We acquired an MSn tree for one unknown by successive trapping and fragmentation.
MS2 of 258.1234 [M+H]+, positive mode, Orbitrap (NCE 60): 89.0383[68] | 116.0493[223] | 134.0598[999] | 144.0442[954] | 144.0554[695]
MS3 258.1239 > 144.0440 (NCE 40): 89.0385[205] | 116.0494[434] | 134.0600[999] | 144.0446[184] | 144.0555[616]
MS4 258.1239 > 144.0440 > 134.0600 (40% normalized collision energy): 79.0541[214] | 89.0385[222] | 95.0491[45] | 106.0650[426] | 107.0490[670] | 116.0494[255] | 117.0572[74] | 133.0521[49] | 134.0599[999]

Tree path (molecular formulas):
C14H16N3O2+ -(C5H10N2O)-> C9H6NO+
Formula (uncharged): C14H15N3O2
Inferred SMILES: c12ccc(C(=O)N3CCC(C(N)=O)C3)cc1cc[nH]2
